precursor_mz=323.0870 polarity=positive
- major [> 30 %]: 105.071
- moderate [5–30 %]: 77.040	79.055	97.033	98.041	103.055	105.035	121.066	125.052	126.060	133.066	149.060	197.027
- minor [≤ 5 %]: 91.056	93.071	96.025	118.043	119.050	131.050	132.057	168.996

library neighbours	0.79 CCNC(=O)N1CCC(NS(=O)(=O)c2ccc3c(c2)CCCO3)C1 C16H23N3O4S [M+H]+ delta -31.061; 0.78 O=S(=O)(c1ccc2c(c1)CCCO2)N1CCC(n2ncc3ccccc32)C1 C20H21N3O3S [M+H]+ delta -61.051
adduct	[M+H]+
neutral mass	322.0787
formula	C15H15FN2O3S
fragments	197.027 C9H9O3S+; 168.996 C7H5O3S+; 125.052 C6H6FN2+; 98.041 C5H5FN+
smiles	CC1Cc2cccc(S(=O)(=O)N(C)c3ccc(F)cn3)c2O1
instrument	Bruker timsTOF Pro 2
collision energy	40 eV
ccs	163.1
